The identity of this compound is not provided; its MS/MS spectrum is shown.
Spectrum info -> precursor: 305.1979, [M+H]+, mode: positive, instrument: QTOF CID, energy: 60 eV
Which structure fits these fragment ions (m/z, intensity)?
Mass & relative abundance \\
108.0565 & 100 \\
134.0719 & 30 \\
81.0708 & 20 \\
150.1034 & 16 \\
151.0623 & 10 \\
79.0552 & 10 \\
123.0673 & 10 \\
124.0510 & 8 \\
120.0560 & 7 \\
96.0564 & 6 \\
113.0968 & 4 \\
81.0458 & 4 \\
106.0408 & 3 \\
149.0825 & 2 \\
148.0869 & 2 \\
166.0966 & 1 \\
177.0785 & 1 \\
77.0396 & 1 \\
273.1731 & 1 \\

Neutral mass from [M+H]+: 305.1979 - 1.0073 = 304.1906 Da.
Only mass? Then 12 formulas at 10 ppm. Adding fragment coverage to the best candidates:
C13H25FN4O3 -1.5 ppm, 92%
C16H24N4O2 +2.3 ppm, 100%
C14H29N2O3P -3.1 ppm, 99%
C15H29ClN2O2 -3.7 ppm, 93%
C9H21FN10O +7.4 ppm, 91%
Tied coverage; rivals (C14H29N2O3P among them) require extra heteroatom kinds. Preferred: C16H24N4O2, +2.3 ppm, RDBE 7.
Observed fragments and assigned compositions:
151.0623 C6H7N4O+, loss of C10H18O
123.0673 C5H7N4+, loss of C11H18O2
113.0968 C7H13O+, loss of C9H12N4O
81.0708 C6H9+, loss of C10H16N4O2
81.0458 C4H5N2+, loss of C12H20N2O2
79.0552 C6H7+, loss of C10H18N4O2
Pretty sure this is COC1(c2nc(-c3cn(C)nc3C(C)C)no2)CCCCC1 - formula checks out as C16H24N4O2.
